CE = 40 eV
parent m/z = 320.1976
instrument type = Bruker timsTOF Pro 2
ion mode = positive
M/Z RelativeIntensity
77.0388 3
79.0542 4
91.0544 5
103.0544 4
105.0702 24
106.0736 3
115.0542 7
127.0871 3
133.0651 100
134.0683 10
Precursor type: [M+H]+. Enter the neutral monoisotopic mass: 319.1896. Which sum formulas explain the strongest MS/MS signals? 133.0651 C9H9O+; 127.0871 C6H11N2O+; 115.0542 C9H7+; 105.0702 C8H9+; 103.0544 C8H7+; 91.0544 C7H7+; 79.0542 C6H7+. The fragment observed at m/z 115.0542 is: C9H7+. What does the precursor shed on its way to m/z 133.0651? C8H17N3O2. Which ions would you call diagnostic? 91.0544 = benzyl/tropylium; 77.0388 = phenyl. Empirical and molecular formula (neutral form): C17H25N3O3. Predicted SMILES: CCc1ccccc1C(=O)N1CCOC(CN(C)CC(N)=O)C1.
